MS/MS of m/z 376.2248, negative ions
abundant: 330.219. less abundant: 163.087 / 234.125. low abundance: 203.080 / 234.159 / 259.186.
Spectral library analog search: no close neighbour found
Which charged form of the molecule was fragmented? [M+HCOO]-
Give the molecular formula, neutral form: C19H29N3O2
Tentative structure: CCNC(=O)c1cccc(NC(=O)CN(C)C2CCC(C)CC2)c1
MS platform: Bruker timsTOF Pro 2
CE: 40 eV
CCS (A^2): 196.6
